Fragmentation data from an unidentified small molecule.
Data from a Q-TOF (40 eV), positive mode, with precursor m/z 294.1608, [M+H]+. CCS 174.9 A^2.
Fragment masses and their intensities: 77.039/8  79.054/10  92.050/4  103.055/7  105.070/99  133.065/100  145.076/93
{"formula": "C18H19N3O", "smiles": "Cc1ccc(C)c(C(=O)NCCc2nc3ccccc3[nH]2)c1"}
